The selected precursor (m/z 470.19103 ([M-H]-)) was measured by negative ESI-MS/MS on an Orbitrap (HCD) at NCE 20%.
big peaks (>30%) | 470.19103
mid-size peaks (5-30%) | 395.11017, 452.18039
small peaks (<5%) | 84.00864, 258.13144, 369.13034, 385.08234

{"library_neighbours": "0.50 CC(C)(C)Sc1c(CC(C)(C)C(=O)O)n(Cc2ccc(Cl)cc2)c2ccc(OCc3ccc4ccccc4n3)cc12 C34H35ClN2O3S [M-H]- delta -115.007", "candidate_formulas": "C20H39ClNO5PS (+1.7 ppm), C27H34ClNO2S (-3.3 ppm), C22H31F2N3O4S (-4.3 ppm); 101 CHNOPSFCl formulas within 5 ppm", "formula": "C27H34ClNO2S", "neutral_losses": "H2O (water) to 452.18039", "smiles": "Clc1ccc(Cn2c(CC(C)(C)C(=O)O)c(SC(C)(C)C)c3cc(C(C)C)ccc32)cc1"}
